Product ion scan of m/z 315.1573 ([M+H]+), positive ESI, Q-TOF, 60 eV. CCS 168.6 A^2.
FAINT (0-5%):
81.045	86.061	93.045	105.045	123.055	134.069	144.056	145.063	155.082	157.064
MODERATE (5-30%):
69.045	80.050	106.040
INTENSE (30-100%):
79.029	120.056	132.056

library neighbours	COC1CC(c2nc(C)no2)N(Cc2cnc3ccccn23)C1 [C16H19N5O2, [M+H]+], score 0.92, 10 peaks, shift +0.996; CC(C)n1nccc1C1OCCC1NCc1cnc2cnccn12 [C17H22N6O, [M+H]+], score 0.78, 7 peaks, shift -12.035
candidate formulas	C10H21F3N6S (-0.1 ppm), C13H27ClO6 (+1.3 ppm), C15H18N6O2 (+2.9 ppm), C16H27O2PS (+9.8 ppm), C20H18N4 (-9.9 ppm); 42 CHNOPSFCl formulas within 10 ppm
formula	C15H18N6O2
fragments	132.056 C7H6N3+; 120.056 C6H6N3+; 79.029 C4H3N2+
smiles	COC1CC(c2nc(C)no2)N(Cc2cnc3ncccn23)C1
